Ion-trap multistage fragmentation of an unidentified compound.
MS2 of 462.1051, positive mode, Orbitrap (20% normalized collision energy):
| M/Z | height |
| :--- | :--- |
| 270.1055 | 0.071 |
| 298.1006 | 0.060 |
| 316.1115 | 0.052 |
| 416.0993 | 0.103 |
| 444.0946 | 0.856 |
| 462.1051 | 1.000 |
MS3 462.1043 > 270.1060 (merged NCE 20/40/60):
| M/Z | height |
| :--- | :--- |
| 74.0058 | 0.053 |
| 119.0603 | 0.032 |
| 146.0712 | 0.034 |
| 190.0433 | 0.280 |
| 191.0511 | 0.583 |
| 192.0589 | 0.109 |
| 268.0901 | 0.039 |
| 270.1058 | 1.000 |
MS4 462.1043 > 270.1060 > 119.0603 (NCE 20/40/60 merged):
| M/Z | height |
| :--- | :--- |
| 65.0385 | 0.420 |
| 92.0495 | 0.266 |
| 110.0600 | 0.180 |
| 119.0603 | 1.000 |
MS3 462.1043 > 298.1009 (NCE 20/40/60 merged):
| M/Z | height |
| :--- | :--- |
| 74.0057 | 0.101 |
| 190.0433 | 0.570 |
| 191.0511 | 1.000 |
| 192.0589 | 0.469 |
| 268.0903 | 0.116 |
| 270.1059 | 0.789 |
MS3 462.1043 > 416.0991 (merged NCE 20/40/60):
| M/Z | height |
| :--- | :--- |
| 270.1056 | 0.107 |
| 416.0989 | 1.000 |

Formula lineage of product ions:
C22H22ClFN3O3S+ -(C7H6ClFO3)-> C15H16N3S+ -(C8H9NS)-> C7H7N2+
C22H22ClFN3O3S+ -(C6H6ClFO2)-> C16H16N3OS+
C22H22ClFN3O3S+ -(CH2O2)-> C21H20ClFN3OS+
Adduct: [M+H]+
Formula: C22H21ClFN3O3S
Class: Benzenoids > Phenol ethers
Smiles: C1(Cc2cccc(Nc3nccs3)n2)(C(=O)O)CCC(Oc2cccc(Cl)c2F)CC1
